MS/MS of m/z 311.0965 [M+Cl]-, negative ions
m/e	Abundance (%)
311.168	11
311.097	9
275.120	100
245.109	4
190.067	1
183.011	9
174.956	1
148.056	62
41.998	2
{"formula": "C15H17FN2O2", "fragments": "275.120 C15H16FN2O2-, 245.109 C14H14FN2O-, 148.056 C9H7FN-", "smiles": "Cc1cc(F)cc2[nH]c(C(=O)NC3(CCO)CC3)cc12", "instrument": "Orbitrap ID-X", "collision_energy": "stepped or merged NCE 15/20/60"}
